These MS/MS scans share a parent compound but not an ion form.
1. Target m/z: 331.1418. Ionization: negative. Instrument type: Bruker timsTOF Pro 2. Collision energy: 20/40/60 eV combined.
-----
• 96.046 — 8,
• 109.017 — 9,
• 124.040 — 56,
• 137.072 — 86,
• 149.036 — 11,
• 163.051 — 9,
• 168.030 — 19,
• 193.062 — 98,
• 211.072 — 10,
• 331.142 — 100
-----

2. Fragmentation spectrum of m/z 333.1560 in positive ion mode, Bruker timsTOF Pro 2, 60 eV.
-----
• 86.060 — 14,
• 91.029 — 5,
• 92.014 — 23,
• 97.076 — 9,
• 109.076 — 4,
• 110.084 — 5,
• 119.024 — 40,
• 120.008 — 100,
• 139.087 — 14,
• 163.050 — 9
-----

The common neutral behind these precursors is 332.1491 from 331.1418 as [M-H]-, 332.1487 from 333.1560 as [M+H]+.
Molecular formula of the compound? C16H20N4O4. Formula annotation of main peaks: from the [M+H]+ precursor, 139.087 C7H11N2O+, 120.008 C6H2NO2+, 119.024 C6H3N2O+, 92.014 C5H2NO+, 86.060 C4H8NO+. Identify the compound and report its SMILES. COC(=O)c1ccc(C(=O)N2CCOCC2c2c(C)n[nH]c2C)[nH]1. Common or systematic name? methyl 5-[3-(3,5-dimethyl-1H-pyrazol-4-yl)morpholine-4-carbonyl]-1H-pyrrole-2-carboxylate.
